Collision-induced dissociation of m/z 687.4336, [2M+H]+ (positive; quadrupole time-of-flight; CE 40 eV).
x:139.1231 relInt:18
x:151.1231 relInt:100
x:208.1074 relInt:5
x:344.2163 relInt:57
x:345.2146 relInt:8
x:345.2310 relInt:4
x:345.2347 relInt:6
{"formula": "C17H25N7O", "smiles": "CCc1nn(C)c(CC)c1CNC(=O)Nc1nn(C(C)C)cc1C#N", "name": "1-[4-cyano-1-(propan-2-yl)-1H-pyrazol-3-yl]-3-[(3,5-diethyl-1-methyl-1H-pyrazol-4-yl)methyl]urea"}
